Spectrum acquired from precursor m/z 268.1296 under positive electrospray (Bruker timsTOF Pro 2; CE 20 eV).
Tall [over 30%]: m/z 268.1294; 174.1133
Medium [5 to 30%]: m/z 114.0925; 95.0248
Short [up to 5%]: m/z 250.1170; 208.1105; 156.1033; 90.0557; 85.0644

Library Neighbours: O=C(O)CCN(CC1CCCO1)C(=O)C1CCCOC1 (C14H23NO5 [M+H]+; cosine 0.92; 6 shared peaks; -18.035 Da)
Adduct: [M+H]+
Neutral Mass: 267.1219
Candidate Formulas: C12H23ClFNS (-0.2 ppm), C12H17N3O4 (+1.6 ppm), C13H13N7 (-3.4 ppm), C15H16F3N (-4.3 ppm), C10H22FN3S2 (-6.0 ppm); 15 CHNOPSFCl formulas within 10 ppm
Formula: C12H17N3O4
Fragments: 174.1133 C8H16NO3+; 114.0925 C6H12NO+; 95.0248 C4H3N2O+
Smiles: O=C(O)CCN(CC1CCCO1)C(=O)c1cn[nH]c1
